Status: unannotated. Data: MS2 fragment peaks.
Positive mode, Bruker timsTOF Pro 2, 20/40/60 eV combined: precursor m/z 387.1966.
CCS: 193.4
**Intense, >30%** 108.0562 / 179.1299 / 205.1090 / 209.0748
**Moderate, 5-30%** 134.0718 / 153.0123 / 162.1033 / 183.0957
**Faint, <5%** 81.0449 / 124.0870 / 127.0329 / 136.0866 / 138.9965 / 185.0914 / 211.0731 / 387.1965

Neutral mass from [M+H]+: 387.1966 - 1.0073 = 386.1893 Da.
Formula: C19H26N6OS, +1.1 ppm, RDBE 10 (one of 82 candidates at 10 ppm).
What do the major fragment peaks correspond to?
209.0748 C10H13N2OS+, loss of C9H14N4
205.1090 C10H13N4O+, loss of C9H14N2S
179.1299 C9H15N4+, loss of C10H12N2OS
162.1033 C9H12N3+, loss of C10H15N3OS
108.0562 C5H6N3+, loss of C14H21N3OS
Substructure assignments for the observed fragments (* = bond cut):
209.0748 *C(=O)Nc1nc2c(s1)CC(CC)CC2
205.1090 *C(=O)NC1CCN(c2cccnn2)CC1
179.1299 *NC1CCN(c2cccnn2)CC1
162.1033 *C1CCN(c2cccnn2)CC1
In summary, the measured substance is CCC1CCc2nc(NC(=O)NC3CCN(c4cccnn4)CC3)sc2C1, of composition C19H26N6OS.
